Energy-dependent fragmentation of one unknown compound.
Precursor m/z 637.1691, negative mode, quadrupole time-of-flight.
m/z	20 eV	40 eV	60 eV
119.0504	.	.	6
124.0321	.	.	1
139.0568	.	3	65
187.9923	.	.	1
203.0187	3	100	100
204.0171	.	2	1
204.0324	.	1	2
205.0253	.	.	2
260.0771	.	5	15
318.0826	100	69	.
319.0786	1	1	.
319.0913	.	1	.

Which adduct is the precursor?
[2M-H]-
Candidate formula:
C13H18FNO5S
2D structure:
CCCN(CC(=O)O)S(=O)(=O)c1ccc(OC)c(F)c1C
